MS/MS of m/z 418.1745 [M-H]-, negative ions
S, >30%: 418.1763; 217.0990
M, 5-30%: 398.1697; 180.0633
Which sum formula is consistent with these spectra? C22H24F3N3O2
Major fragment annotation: 398.1697 C22H22F2N3O2-, 217.0990 C12H13N2O2-, 180.0633 C10H8F2N-
Proposed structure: CC(C)C(=O)Nc1cccc(CNC(=O)N2CCc3cccc(C(F)(F)F)c3C2)c1
Identify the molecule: N-{[3-(2-methylpropanamido)phenyl]methyl}-8-(trifluoromethyl)-1,2,3,4-tetrahydroisoquinoline-2-carboxamide
Which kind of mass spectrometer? Bruker timsTOF Pro 2
Which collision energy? 20 eV
Collision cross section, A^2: 196.8
